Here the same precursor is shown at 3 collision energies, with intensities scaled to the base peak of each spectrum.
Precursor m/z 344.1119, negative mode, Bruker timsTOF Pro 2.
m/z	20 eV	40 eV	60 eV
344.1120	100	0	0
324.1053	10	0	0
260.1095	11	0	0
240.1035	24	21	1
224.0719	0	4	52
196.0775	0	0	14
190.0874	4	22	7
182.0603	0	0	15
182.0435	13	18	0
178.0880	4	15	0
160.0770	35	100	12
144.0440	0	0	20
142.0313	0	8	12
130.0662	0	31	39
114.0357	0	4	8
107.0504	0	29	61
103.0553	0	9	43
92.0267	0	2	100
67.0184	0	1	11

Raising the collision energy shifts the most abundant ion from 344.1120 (C16H17F3NO4-) to 92.0267 (C6H4O-).
{"adduct": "[M-H]-", "fragments": "260.1095 C15H15FNO2-; 240.1035 C15H14NO2-; 224.0719 C14H10NO2-; 190.0874 C11H12NO2-; 182.0435 C6H7F3NO2-; 160.0770 C10H10NO-; 144.0440 C9H6NO-; 142.0313 C6H5FNO2-", "formula": "C16H18F3NO4", "smiles": "COc1cccc(CCC(=O)N2CC(C(=O)O)C(C(F)(F)F)C2)c1"}
